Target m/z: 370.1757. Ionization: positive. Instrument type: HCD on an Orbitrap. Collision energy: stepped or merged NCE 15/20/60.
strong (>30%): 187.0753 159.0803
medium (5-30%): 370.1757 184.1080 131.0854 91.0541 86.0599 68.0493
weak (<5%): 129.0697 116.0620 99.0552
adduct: [M+H]+
formula: C20H23N3O4
smiles: CCc1nnc(C2CC(O)CN2C(=O)Cc2coc3cc(C)c(C)cc23)o1
